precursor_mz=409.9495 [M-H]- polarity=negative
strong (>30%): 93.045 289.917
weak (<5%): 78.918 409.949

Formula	C15H15Br2N3O
Fragments	289.917 C9H10Br2N-, 93.045 C5H5N2-, 78.918 Br-
Diagnostic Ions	78.918 = bromide
Smiles	c1(NC(=O)Nc2c(Br)cc(C(C)C)cc2Br)cccnc1
Instrument	Orbitrap ID-X
Collision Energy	NCE 20
